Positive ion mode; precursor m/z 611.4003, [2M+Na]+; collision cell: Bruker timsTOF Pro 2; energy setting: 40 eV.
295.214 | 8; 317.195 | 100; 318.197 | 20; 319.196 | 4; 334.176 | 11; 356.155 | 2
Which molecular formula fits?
C15H26N4O2
Top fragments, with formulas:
317.195 C15H26N4NaO2+
What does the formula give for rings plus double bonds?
5
